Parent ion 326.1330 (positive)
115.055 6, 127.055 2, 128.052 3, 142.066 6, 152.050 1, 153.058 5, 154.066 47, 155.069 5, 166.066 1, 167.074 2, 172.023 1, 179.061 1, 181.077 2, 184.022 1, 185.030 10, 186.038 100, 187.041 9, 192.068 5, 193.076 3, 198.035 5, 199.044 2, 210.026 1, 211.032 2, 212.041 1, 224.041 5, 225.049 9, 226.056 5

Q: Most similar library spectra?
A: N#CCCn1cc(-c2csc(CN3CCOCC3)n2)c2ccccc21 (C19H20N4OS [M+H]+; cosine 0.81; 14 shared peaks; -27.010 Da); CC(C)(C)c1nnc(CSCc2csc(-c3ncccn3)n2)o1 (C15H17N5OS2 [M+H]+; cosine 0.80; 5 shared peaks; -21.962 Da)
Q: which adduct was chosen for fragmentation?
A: [M+H]+
Q: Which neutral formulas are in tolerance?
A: C13H14F3N7 (-1.7 ppm), C16H24NO2PS (-2.5 ppm), C18H19N3OS (+2.6 ppm), C10H20F5N3OS (+3.1 ppm), C11H24N3O4PS (+9.9 ppm); 47 CHNOPSFCl formulas within 10 ppm
Q: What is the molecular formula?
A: C18H19N3OS
Q: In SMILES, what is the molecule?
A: CC(C)OCc1nc(-c2cn(CCC#N)c3ccccc23)cs1
Q: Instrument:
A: Bruker timsTOF Pro 2
Q: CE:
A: 60 eV
Q: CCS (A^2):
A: 178.3
